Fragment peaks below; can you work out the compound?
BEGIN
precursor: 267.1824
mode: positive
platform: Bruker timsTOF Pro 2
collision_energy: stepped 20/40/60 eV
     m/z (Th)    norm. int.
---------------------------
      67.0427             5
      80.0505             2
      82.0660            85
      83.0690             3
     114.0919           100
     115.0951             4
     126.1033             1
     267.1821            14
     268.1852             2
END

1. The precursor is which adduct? [M+H]+
2. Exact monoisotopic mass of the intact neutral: 266.1743
3. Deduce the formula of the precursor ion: C13H23N4O2+
4. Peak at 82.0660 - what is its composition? C5H8N+
5. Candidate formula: C13H22N4O2
6. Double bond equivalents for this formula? 5
7. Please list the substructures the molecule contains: amide, methoxy, tertiary amine, pyrrolidine, pyrazole
8. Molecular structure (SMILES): c1c(NC(=O)C2CC(OC)CN2C)c(CC)nn1C
